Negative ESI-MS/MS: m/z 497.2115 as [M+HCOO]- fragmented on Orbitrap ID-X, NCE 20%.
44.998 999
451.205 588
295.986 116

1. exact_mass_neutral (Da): 452.2136
2. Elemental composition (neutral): C24H26F2N6O
3. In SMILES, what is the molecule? CC(NC(=O)CCc1ccc(F)c(F)c1)c1cncc(N2CCN(c3ccccn3)CC2)n1
